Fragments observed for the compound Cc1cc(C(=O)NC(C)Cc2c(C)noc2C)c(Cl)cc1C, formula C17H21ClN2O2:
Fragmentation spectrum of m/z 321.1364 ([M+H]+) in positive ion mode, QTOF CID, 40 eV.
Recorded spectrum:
81.0580	2
95.0735	3
96.0814	11
103.0548	6
138.0922	7
139.0314	16
167.0266	100
Ion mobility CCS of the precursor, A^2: 175.0
